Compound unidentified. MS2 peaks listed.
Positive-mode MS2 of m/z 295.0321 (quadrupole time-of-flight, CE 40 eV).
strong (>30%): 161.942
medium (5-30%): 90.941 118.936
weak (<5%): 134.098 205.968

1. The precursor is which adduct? [M+H]+
2. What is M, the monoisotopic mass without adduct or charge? 294.0241
3. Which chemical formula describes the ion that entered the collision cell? C10H13ClFN2O3S+
4. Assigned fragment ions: 161.942 C4HClNO2S+; 134.098 C6H13FNO+; 118.936 C3ClOS+
5. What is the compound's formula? C10H12ClFN2O3S
6. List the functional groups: amide; morpholine; aryl chloride
7. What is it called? 4-chloro-5-[2-(2-fluoroethyl)morpholine-4-carbonyl]-1,2-thiazol-3-ol
8. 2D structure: C(F)CC1CN(C(=O)c2snc(O)c2Cl)CCO1
